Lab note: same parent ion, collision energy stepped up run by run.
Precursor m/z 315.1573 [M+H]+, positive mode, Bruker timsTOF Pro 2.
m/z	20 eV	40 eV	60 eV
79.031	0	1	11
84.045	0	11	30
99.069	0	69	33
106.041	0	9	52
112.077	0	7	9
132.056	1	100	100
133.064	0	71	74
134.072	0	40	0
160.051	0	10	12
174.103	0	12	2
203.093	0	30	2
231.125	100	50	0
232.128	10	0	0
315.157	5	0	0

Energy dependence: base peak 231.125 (C12H15N4O+) at low CE -> 132.056 (C7H6N3+) at high CE.
1. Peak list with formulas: 231.125 C12H15N4O+; 203.093 C10H11N4O+; 160.051 C8H6N3O+; 134.072 C7H8N3+; 132.056 C7H6N3+; 106.041 C5H4N3+; 84.045 C4H6NO+; 79.031 C4H3N2+
2. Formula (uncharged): C15H18N6O2
3. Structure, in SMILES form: Cc1noc(C2C(C)OCCN2Cc2cn3cccnc3n2)n1
